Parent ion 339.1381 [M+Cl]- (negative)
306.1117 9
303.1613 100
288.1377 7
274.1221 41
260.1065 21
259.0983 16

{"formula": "C19H20N4", "fragments": "303.1613 C19H19N4-, 274.1221 C17H14N4-, 260.1065 C16H12N4-", "neutral_losses": "ClH (hydrogen chloride) to 303.1613", "smiles": "CCCc1nc2c(C)cc(-c3nc4ccccc4n3C)cc2[nH]1", "instrument": "Orbitrap ID-X", "collision_energy": "NCE 60%"}
